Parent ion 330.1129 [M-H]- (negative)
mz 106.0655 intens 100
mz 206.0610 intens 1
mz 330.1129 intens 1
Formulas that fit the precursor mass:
C13H27ClFNOS2 (-1.5 ppm), C21H17NO3 (-2.0 ppm), C8H22ClN7O3S (+2.5 ppm); 30 CHNOPSFCl formulas within 5 ppm
Top-ranked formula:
C21H17NO3
Deduced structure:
CN(C(=O)c1ccccc1-c1ccccc1C(=O)O)c1ccccc1
Instrument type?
Orbitrap ID-X
Collision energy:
30% (normalized)
